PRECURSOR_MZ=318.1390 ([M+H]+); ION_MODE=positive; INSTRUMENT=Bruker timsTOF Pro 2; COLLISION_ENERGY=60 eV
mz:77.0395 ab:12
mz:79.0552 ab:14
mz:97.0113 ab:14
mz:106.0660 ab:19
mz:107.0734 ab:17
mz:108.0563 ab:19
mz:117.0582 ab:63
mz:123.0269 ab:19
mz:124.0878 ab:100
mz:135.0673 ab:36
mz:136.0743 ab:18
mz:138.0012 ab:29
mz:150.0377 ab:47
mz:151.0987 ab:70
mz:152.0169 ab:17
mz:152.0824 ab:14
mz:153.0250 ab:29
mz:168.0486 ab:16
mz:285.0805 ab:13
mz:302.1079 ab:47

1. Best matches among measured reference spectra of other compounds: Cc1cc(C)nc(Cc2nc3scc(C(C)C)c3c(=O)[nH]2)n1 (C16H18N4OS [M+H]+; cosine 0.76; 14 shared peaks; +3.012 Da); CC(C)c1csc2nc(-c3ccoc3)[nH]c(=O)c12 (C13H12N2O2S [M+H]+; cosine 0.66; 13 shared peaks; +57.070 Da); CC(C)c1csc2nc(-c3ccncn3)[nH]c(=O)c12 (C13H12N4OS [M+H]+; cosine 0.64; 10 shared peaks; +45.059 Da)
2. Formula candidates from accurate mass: C15H19N5OS (+2.2 ppm), C10H14F3N9 (-2.2 ppm), C12H17F6N3 (-3.0 ppm), C8H24N5O4PS (+9.7 ppm), C11H21F2NO7 (+9.8 ppm); 41 CHNOPSFCl formulas within 10 ppm
3. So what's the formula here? C15H19N5OS
4. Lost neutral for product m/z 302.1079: CH4
5. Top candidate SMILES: CC(C)c1nnc(Cc2nc3scc(C(C)C)c3c(=O)[nH]2)[nH]1
